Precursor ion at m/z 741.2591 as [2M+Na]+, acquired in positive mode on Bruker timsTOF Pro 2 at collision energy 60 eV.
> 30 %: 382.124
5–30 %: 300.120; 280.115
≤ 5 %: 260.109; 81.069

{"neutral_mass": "359.1344", "formula": "C17H20F3NO4", "groups": "ester; amide; methoxy; benzene ring; trifluoromethyl", "smiles": "COC(=O)C1(NC(=O)COc2ccccc2C(F)(F)F)CCCCC1"}
